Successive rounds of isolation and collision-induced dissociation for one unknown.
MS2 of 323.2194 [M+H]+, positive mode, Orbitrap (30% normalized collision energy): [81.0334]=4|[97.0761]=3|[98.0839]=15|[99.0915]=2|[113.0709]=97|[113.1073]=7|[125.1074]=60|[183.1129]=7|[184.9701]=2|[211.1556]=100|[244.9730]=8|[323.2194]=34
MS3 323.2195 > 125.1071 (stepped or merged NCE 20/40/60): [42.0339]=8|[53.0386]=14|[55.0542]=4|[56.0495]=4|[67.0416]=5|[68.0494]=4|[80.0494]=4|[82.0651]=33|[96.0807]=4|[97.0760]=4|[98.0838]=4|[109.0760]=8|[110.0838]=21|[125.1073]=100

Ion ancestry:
C15H27N6O2+ -(C8H14N4O2)-> C7H13N2+
1. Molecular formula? C15H26N6O2
2. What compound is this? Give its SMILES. CC(C)c1nc(CN2CCN(CCN3CCNC3=O)CC2)no1
